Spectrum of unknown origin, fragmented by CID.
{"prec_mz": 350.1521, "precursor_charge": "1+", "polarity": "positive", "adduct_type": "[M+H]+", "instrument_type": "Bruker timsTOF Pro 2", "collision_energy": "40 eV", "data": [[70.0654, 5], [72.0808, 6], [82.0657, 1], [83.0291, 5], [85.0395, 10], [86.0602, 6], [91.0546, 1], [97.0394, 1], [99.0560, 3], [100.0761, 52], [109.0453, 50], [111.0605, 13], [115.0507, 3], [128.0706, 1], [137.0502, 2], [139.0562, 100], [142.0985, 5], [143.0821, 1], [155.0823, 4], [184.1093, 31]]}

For [M+H]+ the neutral molecule weighs 350.1521 - 1.0073 = 349.1448.
formula_candidates=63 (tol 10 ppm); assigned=C17H20FN3O4; error=+3.0 ppm; rdbe=9
Major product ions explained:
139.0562 C8H8FO+, loss of C9H13N3O3
111.0605 C7H8F+, loss of C10H13N3O4
109.0453 C7H6F+, loss of C10H15N3O4; fluorobenzyl
100.0761 C5H10NO+, loss of C12H11FN2O3; methylene-morpholinium
85.0395 C3H5N2O+, loss of C14H16FNO3
Give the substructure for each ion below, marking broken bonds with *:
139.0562 *Cc1cc(F)ccc1OC
111.0605 *Cc1cc(F)ccc1*
109.0453 *Cc1cc(F)ccc1*
100.0761 *C1CN(*)CC(C)O1
Conclusion: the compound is COc1ccc(F)cc1CC(=O)N1CC(C)OC(c2nnc(C)o2)C1, formula C17H20FN3O4.
